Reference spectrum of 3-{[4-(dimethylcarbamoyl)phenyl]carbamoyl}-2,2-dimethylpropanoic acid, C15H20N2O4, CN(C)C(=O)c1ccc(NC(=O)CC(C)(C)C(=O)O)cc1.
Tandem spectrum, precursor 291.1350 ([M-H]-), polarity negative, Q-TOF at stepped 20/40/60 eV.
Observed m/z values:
strong (>30%): 163.0879 [C9H11N2O-]
medium (5-30%): 91.0426 [C6H5N-] 119.0373 [C7H5NO-] 127.0397 [C6H7O3-] 148.0640 [C8H8N2O-] 273.1241 [C15H17N2O3-] 291.1350 [C15H19N2O4-]
weak (<5%): 147.0562 [C8H7N2O-] 247.1453 [C14H19N2O2-]
Ion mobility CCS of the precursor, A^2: 177.5
